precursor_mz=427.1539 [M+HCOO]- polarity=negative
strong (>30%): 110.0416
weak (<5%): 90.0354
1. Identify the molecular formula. C19H19FN6O2
2. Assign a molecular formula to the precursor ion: C20H20FN6O4-
3. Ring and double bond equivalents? 13
4. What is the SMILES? Cc1noc(-c2cccnc2N2CCC(NC(=O)Nc3ccc(F)cc3)C2)n1
5. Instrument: Bruker timsTOF Pro 2
6. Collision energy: 60 eV
7. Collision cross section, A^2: 210.4
